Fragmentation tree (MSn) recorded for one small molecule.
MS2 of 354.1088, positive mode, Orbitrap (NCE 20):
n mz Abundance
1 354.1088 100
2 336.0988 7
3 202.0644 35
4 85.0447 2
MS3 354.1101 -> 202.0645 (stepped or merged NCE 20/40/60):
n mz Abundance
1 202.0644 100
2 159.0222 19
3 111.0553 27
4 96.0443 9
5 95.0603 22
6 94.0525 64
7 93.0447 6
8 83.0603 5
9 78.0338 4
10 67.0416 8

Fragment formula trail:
C13H19F3N3O3S+ -(C6H7F3O)-> C7H12N3O2S+
- State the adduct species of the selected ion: [M+H]+
- Formula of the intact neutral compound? C13H18F3N3O3S
- Enter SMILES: S(=O)(=O)(c1ccc(NC(=O)C(CC)CC(F)(F)F)nc1)N(C)C
